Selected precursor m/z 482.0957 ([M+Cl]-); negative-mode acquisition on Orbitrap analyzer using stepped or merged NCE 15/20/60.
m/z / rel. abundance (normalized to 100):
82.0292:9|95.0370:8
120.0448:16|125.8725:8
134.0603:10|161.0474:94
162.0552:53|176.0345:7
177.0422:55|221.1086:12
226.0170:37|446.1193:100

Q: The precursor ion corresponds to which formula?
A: C21H22ClFN3O5S-
Q: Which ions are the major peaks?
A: 446.1193 C21H21FN3O5S-; 120.0448 C7H6NO-; 82.0292 C4H4NO-
Q: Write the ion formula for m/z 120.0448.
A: C7H6NO-
Q: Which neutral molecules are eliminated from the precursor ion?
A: ClH (hydrogen chloride) to 446.1193
Q: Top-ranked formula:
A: C21H22FN3O5S
Q: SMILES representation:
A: Cc1ccc(NC(=O)C2CCCN2S(=O)(=O)c2cc3c(cc2C)NC(=O)CO3)cc1F
